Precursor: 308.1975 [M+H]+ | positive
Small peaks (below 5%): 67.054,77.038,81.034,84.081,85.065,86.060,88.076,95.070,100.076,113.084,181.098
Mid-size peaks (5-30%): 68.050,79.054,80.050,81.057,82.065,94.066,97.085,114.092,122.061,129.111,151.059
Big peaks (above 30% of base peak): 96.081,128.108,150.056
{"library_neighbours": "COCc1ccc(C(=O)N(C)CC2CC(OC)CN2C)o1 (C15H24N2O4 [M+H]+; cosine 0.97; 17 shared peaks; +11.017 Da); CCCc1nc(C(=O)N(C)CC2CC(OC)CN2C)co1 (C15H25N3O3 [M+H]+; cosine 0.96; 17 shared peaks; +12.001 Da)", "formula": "C16H25N3O3", "rdbe": "6", "smiles": "COc1cc(C(=O)N(C)CC2CC(OC)CN2C)cc(C)n1", "instrument": "Bruker timsTOF Pro 2", "collision_energy": "40 eV", "ccs": "175.8"}
